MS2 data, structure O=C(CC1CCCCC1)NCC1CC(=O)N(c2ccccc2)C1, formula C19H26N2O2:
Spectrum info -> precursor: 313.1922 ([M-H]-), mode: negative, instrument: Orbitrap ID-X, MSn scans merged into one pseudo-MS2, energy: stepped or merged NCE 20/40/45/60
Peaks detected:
| ProductMz | rel. int. | label |
| :--- | :--- | :--- |
| 41.9983 | 0.602 | CNO- |
| 92.0504 | 0.095 | C6H6N- |
| 132.0817 | 0.269 | C9H10N- |
| 140.1079 | 0.949 | C8H14NO- |
| 158.0485 | 0.093 |  |
| 189.1031 | 0.352 | C11H13N2O- |
| 313.1931 | 1.000 | C19H25N2O2- |
